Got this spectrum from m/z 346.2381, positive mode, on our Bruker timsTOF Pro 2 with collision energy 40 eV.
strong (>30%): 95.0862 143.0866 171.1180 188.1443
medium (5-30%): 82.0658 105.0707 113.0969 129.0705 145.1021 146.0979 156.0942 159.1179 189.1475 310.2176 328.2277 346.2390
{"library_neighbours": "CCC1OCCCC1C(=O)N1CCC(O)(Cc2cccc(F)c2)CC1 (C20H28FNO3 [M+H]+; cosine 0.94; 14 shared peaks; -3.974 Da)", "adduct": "[M+H]+", "neutral_mass": "345.2304", "candidate_formulas": "C21H31NO3 (+1.2 ppm), C11H29F2N7O3 (+2.4 ppm), C14H28FN7O2 (+5.7 ppm), C19H30F3NO (+8.3 ppm); 14 CHNOPSFCl formulas within 10 ppm", "formula": "C21H31NO3", "precursor_ion": "C21H32NO3+", "smiles": "C1(C(=O)N2CCC(O)(Cc3cccc(C)c3)CC2)CCCOC1CC"}
